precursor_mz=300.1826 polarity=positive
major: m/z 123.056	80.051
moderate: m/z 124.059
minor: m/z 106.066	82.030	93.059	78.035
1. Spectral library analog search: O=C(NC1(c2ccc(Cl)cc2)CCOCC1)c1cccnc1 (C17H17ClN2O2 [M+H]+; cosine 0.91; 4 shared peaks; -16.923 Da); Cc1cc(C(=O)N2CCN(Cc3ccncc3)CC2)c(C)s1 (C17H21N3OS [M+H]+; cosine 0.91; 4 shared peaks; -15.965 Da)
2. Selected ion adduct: [M+H]+
3. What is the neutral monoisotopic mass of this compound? 299.1746
4. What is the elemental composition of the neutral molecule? C16H21N5O
5. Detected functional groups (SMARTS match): amide, tertiary amine, pyridine, piperazine, pyrazole
6. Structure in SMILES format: Cc1nn(C)cc1C(=O)N1CCN(Cc2ccncc2)CC1
7. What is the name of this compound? 1-(1,3-dimethyl-1H-pyrazole-4-carbonyl)-4-[(pyridin-4-yl)methyl]piperazine
8. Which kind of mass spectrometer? Bruker timsTOF Pro 2
9. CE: 60 eV
10. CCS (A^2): 185.0
